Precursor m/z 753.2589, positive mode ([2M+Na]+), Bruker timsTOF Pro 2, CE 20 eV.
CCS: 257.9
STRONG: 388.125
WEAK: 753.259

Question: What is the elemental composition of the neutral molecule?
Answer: C18H18F3N3O2
